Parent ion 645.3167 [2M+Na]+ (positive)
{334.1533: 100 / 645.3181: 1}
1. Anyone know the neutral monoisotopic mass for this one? 311.1634
2. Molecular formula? C18H21N3O2
3. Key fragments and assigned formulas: 334.1533 C18H21N3NaO2+
4. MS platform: Bruker timsTOF Pro 2
5. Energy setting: 20 eV
6. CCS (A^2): 242.2
